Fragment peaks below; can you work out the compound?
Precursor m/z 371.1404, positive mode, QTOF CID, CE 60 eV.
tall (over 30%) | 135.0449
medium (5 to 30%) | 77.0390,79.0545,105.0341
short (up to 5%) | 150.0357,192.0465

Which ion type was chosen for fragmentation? [M+H]+
What's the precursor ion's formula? C20H20FN2O4+
Are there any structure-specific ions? 77.0390 = phenyl
Q: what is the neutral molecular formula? C20H19FN2O4
Annotated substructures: amide; lactam; benzene ring; aryl fluoride
Assigned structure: CCN(Cc1ccc2c(c1)OCO2)C(=O)c1cc2c(cc1F)NC(=O)CC2
